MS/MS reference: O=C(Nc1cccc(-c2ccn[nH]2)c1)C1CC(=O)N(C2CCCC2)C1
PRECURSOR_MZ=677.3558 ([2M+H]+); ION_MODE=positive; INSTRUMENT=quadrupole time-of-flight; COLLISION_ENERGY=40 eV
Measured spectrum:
98.096:20[C6H12N+] 242.092:21[C13H12N3O2+] 271.120:10[C14H15N4O2+] 339.182:100[C19H23N4O2+]
CCS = 258.7
